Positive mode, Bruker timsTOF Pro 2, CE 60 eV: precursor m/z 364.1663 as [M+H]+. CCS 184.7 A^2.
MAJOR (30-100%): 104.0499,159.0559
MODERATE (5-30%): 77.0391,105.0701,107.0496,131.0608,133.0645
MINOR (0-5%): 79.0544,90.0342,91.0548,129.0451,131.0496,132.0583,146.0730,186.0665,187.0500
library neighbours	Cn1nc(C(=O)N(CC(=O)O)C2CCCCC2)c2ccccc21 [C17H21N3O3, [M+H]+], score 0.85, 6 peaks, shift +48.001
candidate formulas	C21H21N3O3 (+2.0 ppm), C12H26N7O2PS (-4.4 ppm), C16H27F2N3S2 (-6.7 ppm), C17H17N9O (+9.4 ppm); 71 CHNOPSFCl formulas within 10 ppm
formula	C21H21N3O3
smiles	O=c1c(C(=O)N2CCCCC2c2cccc(O)c2)nn(C)c2ccccc12
